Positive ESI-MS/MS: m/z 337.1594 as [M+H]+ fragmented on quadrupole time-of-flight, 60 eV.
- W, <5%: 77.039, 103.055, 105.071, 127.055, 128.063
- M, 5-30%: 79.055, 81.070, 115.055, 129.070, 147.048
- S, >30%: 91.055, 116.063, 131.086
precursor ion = C17H25N2O3S+
fragments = 147.048 C6H11O2S+, 131.086 C10H11+, 129.070 C10H9+, 116.063 C9H8+, 115.055 C9H7+, 91.055 C7H7+, 81.070 C6H9+, 79.055 C6H7+
diagnostic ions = 91.055 = benzyl/tropylium; 77.039 = phenyl
formula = C17H24N2O3S
rdbe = 7
smiles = O=C(NCc1ccc2c(c1)CCC2)NCC1CCS(=O)(=O)CC1
